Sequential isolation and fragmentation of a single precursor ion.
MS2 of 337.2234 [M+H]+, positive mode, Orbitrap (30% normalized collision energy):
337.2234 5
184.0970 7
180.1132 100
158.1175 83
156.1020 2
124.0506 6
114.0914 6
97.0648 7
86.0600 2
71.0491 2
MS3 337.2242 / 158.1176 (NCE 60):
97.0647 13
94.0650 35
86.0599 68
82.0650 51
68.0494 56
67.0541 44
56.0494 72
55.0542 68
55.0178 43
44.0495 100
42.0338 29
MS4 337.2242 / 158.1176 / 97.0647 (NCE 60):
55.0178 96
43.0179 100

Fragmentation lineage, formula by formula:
C17H29N4O3+, minus C9H13N3O gives C8H16NO2+, minus C2H7NO gives C6H9O+
Question: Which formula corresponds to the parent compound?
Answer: C17H28N4O3
Question: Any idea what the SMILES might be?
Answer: CCCCn1ncc(NC(=O)N2CCOCC2C2CCCO2)c1C
